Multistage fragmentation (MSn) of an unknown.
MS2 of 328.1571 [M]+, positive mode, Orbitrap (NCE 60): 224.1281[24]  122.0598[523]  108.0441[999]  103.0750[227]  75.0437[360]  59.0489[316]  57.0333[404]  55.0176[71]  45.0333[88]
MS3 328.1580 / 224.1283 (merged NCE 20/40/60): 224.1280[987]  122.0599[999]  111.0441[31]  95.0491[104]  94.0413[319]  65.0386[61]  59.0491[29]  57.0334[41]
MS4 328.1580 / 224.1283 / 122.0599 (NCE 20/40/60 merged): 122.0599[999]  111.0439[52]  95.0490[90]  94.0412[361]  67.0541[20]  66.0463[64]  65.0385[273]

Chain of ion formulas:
C16H26NO4S+, minus C4H8OS gives C12H18NO3+, minus C5H10O2 gives C7H8NO+
Q: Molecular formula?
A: C16H26NO4S+
Q: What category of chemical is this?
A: Phenol ethers
Q: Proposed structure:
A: O(CC(O)COCC)c1ccc(NC(=O)CC[S+](C)C)cc1
Q: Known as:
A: Suplatast
